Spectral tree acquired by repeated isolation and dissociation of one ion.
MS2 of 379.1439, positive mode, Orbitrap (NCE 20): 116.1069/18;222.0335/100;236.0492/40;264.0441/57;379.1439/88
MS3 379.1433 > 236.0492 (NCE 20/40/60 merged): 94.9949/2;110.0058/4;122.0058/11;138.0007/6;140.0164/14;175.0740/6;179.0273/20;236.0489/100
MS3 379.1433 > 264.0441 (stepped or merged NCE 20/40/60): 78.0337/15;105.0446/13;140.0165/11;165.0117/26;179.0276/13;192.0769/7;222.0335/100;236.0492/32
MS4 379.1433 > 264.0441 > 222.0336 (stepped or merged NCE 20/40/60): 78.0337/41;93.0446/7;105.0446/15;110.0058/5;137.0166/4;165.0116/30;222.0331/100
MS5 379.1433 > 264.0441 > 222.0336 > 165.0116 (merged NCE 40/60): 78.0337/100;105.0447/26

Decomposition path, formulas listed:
C17H23N4O4S+ -(C7H13NO2)-> C10H10N3O2S+
C17H23N4O4S+ -(C6H13NO)-> C11H10N3O3S+ -(C2H2O)-> C9H8N3O2S+ -(C2H3NO)-> C7H5N2OS+
Adduct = [M+H]+
Formula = C17H22N4O4S
Smiles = CC1CN(C(=O)CSc2ccnc3c2c(=O)n(C)c(=O)n3C)CC(C)O1
